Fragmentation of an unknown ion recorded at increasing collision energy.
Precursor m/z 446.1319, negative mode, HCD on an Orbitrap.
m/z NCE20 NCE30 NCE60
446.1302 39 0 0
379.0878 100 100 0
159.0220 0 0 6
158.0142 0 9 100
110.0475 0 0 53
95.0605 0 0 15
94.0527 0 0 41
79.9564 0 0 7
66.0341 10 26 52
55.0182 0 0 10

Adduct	[M-H]-
Formula	C20H25N5O3S2
Smiles	Cc1n[nH]c(C)c1S(=O)(=O)N1CCN(C(=O)CC(c2ccsc2)n2cccc2)CC1
Name	EiM08-39276
